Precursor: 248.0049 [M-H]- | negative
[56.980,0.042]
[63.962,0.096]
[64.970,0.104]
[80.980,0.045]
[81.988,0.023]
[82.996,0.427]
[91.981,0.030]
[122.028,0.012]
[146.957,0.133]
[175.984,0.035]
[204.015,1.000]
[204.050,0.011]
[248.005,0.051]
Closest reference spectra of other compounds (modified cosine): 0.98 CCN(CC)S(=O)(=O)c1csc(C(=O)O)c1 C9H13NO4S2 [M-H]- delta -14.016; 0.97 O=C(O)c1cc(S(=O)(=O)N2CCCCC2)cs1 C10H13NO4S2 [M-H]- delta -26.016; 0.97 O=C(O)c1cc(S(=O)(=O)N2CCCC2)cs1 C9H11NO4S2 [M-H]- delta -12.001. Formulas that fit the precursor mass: C5H9F2NO6S (+1.3 ppm), C8H11NO4S2 (-3.1 ppm), C6H11ClF2NO3P (-4.6 ppm), C6H2F3N5O3 (+4.8 ppm); 15 CHNOPSFCl formulas within 5 ppm. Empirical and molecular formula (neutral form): C8H11NO4S2. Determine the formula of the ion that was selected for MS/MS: C8H10NO4S2-. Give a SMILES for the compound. CCN(C)S(=O)(=O)c1csc(C(=O)O)c1. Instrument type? Orbitrap ID-X. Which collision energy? merged NCE 15/20/60.
